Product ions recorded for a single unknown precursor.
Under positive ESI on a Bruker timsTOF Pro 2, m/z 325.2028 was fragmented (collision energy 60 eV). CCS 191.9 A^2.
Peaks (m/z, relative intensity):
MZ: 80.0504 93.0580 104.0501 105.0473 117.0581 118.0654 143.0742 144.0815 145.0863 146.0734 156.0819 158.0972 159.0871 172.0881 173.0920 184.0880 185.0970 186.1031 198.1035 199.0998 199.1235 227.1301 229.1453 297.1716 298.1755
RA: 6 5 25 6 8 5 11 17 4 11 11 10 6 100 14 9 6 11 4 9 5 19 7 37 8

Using [M+H]+, the arithmetic 325.2028 - 1.0073 gives 324.1955 Da for M.
Exam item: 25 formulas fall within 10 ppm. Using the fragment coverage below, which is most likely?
C19H24N4O +1.6 ppm, 90%
C9H22F2N10O +2.8 ppm, 82%
C17H29N2O2P -3.5 ppm, 60%
C12H21FN10 +6.3 ppm, 85%
The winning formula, C19H24N4O, shows a +1.6 ppm deviation and RDBE 10.
Product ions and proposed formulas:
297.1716 C17H21N4O+, loss of ethylene (C2H4)
227.1301 C13H15N4+, loss of C6H10O
186.1031 C11H12N3+, loss of C8H13NO
172.0881 C10H10N3+, loss of C9H15NO
146.0734 C8H8N3+, loss of C11H17NO
144.0815 C10H10N+, loss of C9H15N3O
104.0501 C7H6N+, loss of C12H19N3O
Structure: CC1(C(=O)N2CCC(c3cc(-c4ccncc4)[nH]n3)CC2)CCC1 (C19H24N4O).
